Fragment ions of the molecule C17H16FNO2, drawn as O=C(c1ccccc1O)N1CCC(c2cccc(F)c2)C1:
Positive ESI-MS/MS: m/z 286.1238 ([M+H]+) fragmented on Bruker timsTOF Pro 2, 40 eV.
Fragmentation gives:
Dominant, 30-100% at m/z 121.029 [C7H5O2+].
Intermediate, 5-30% at m/z 109.046 [C7H6F+] 149.077 [C10H10F+] 93.034 166.103 [C10H13FN+].
Minor, 0-5% at m/z 134.053 [C9H7F+] 129.070 [C10H9+] 147.061 [C10H8F+].
